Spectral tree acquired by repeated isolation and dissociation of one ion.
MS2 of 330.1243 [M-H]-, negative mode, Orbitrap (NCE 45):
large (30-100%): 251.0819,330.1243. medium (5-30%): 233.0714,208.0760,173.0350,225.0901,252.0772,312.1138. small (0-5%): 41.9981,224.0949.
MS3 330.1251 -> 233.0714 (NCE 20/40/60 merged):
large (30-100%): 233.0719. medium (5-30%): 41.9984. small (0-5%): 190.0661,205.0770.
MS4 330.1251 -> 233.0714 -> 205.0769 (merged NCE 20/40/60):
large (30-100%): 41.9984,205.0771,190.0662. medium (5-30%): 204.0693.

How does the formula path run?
C20H16N3O2- -(C5H7NO)-> C15H9N2O- -(CO)-> C14H9N2-
1. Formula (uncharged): C20H17N3O2
2. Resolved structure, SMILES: Cc1cc(NC(=O)c2ccncc2)ccc1NC(=O)c1ccccc1
